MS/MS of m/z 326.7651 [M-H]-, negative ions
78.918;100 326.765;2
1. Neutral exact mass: 327.7734
2. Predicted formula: C6H3Br3O
3. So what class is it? Benzenoids / Phenols
4. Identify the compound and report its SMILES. Oc1c(Br)cc(Br)cc1Br
5. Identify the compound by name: 2,4,6-tribromophenol
6. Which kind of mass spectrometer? Orbitrap ID-X
7. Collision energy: NCE 60%
